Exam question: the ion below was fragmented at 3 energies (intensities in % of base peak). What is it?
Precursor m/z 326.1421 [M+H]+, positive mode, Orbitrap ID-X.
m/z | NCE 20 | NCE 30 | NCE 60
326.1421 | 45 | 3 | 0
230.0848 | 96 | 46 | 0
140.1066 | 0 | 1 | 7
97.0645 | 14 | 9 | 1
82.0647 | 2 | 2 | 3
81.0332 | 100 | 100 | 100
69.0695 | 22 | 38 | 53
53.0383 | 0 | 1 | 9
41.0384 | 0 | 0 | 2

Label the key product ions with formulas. 230.0848 C10H16NO3S+, 97.0645 C6H9O+, 81.0332 C5H5O+, 69.0695 C5H9+
Elemental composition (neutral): C16H23NO4S
Annotation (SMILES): O=C(C1CCCC1)N1CCC(S(=O)(=O)Cc2ccco2)CC1
